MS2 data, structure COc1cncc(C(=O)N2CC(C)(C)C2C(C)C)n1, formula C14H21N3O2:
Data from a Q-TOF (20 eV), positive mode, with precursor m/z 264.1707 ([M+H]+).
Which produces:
m/z (Th):
166.062; 137.035; 264.172; 109.040; 154.062; 208.109; 111.117; 190.098
relative abundance:
1000; 536; 311; 236; 214; 112; 108; 55
CCS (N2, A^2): 161.0
